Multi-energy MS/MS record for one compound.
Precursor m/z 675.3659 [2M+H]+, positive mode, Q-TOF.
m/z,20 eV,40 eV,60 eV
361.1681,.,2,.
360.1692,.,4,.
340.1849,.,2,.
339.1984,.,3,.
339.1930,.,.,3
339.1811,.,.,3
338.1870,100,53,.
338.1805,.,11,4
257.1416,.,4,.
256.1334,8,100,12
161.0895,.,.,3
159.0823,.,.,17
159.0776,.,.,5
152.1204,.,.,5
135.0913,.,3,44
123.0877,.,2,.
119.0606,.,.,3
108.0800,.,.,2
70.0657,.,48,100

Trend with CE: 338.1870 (C20H24N3O2+) dominant early, 70.0657 (C4H8N+) dominant late.
{"fragments": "338.1870 C20H24N3O2+; 256.1334 C16H18NO2+; 159.0823 C11H11O+; 135.0913 C8H11N2+; 70.0657 C4H8N+", "formula": "C20H23N3O2", "smiles": "Cc1cc2occ(CC(=O)N3CCCC3c3cnn(C)c3)c2cc1C"}
